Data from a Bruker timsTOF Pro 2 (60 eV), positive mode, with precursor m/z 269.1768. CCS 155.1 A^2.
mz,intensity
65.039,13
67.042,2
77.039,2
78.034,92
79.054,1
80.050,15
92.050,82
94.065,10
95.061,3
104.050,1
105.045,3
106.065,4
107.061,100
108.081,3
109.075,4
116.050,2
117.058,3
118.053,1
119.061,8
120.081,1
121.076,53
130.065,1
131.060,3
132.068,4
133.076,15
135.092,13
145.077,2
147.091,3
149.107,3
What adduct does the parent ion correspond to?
[M+H]+
What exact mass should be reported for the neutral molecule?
268.1688
Which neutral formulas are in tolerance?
C16H20N4 (+2.7 ppm), C12H25FO5 (+3.4 ppm), C11H26FN2O2P (-7.7 ppm); 11 CHNOPSFCl formulas within 10 ppm
Assigned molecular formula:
C16H20N4
Assign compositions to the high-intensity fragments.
121.076 C7H9N2+; 107.061 C6H7N2+; 92.050 C6H6N+; 80.050 C5H6N+; 78.034 C5H4N+
Functional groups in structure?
pyridine
Resolved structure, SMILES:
Cc1cccc(N2CCCN(c3ccccn3)CC2)n1
